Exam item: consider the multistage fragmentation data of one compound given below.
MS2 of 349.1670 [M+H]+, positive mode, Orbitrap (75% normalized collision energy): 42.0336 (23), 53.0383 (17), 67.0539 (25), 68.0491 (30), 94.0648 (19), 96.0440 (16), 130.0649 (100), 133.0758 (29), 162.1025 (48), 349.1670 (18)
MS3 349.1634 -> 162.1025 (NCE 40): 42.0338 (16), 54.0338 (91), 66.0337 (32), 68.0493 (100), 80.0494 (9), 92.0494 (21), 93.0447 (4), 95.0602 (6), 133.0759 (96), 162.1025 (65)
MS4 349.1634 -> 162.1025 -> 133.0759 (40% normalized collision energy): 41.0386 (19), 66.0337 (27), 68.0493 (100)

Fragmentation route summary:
C20H21N4O2+ -(C11H9NO2)-> C9H12N3+ -(CH3N)-> C8H9N2+
{"formula": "C20H20N4O2", "smiles": "Cc1cc(N2CC3C(=O)N(c4ccccc4)C(=O)C3C2)nc(C2CC2)n1"}
